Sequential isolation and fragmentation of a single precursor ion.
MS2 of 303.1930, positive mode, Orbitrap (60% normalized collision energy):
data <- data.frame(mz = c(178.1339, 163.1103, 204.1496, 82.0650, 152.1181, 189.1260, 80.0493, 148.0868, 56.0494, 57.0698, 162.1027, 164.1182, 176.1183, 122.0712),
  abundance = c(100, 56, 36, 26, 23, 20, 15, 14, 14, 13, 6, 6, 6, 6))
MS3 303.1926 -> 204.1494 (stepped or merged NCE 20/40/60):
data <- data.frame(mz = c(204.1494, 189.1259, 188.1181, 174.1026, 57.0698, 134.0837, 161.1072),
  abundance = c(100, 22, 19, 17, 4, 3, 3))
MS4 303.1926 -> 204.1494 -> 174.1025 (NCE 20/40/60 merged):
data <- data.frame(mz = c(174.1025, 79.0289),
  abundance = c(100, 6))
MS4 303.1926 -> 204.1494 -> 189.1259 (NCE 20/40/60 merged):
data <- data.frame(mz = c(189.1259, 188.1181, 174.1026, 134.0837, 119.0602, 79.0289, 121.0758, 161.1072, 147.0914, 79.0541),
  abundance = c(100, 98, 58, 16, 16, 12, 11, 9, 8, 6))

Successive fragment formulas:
C15H23N6O+ -(C3H5N3O)-> C12H18N3+ -(C2H6)-> C10H12N3+
C15H23N6O+ -(C3H5N3O)-> C12H18N3+ -(CH3)-> C11H15N3+
1. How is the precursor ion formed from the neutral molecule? [M+H]+
2. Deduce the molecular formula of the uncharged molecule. C15H22N6O
3. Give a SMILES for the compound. CC(C)(C)c1ccc(N2CCN(Cc3ncon3)CC2)nn1
4. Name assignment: 3-tert-butyl-6-{4-[(1,2,4-oxadiazol-3-yl)methyl]piperazin-1-yl}pyridazine
